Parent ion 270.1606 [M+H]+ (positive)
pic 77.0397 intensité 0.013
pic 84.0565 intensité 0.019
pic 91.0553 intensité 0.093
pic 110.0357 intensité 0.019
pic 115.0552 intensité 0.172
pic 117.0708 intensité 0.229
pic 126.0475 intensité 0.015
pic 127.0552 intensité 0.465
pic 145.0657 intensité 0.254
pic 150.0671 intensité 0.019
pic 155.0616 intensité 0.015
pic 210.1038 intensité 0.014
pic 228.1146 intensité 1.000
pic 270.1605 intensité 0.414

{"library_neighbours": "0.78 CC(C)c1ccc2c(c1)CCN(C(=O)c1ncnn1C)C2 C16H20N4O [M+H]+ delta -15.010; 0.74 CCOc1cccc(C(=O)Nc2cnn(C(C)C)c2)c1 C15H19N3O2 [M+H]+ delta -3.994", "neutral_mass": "269.1528", "candidate_formulas": "C16H19N3O (+1.9 ppm), C8H23N5O3S (+4.3 ppm), C15H24ClNO (-4.9 ppm), C11H25FNO3P (-8.5 ppm); 11 CHNOPSFCl formulas within 10 ppm", "formula": "C16H19N3O", "diagnostic_ions": "91.0553 = benzyl/tropylium", "smiles": "CC(C)n1cc(NC(=O)C2CC2c2ccccc2)cn1", "instrument": "Bruker timsTOF Pro 2", "collision_energy": "20/40/60 eV combined", "ccs": "176.2"}
